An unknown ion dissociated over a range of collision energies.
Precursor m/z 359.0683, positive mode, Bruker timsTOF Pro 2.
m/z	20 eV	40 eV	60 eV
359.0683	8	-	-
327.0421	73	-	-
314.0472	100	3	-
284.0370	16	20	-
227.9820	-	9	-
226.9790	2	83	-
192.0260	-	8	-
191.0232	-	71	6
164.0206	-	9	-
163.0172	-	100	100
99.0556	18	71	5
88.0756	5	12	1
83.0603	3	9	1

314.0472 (C11H12F4NO3S+) dominates at low energy and 163.0172 (C4H7N2O3S+) at high energy.
ADDUCT	[M+H]+
FRAGMENTS	327.0421 C11H11F4N2O3S+, 314.0472 C11H12F4NO3S+, 284.0370 C10H10F4NO2S+, 226.9790 C7H3F4O2S+, 163.0172 C4H7N2O3S+, 99.0556 C4H7N2O+, 88.0756 C4H10NO+
FORMULA	C12H14F4N2O4S
SMILES	COCCN(CC(N)=O)S(=O)(=O)c1ccc(F)c(C(F)(F)F)c1
